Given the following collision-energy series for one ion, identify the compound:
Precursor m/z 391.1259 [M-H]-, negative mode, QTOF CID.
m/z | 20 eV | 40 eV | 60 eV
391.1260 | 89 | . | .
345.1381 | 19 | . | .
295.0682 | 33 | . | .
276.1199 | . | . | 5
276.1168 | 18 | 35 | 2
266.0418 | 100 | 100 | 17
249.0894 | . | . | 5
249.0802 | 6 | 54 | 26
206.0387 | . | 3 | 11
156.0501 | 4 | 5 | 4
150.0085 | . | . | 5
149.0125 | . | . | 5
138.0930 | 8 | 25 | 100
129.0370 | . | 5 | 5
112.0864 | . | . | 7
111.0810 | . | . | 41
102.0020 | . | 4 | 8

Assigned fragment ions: 345.1381 C19H22ClN2O2-; 295.0682 C14H16ClN2OS-; 266.0418 C13H13ClNOS-; 249.0802 C13H14ClN2O-; 111.0810 C7H11O-
State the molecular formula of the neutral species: C20H25ClN2O2S
Give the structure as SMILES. O=C(NCC1(c2ccc(Cl)cc2)CC1)C1CSCN1C(=O)C1CCCC1
